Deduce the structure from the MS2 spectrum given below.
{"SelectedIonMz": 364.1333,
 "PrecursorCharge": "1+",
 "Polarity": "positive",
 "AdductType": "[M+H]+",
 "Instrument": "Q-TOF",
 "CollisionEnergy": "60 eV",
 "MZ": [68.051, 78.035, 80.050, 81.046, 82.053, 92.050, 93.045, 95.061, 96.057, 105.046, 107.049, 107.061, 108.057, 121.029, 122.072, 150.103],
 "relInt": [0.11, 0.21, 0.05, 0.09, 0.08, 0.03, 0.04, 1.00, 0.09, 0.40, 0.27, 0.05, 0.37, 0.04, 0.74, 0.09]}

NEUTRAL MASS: 363.1253
FRAGMENTS: 150.103 C8H12N3+; 122.072 C6H8N3+; 107.061 C6H7N2+; 107.049 C7H7O+; 105.046 C6H5N2+
FORMULA: C17H21N3O4S
SMILES: n1cc(NS(=O)(=O)c2ccc(C(=O)O)cc2)c(C2CC2)n1C(C)CC
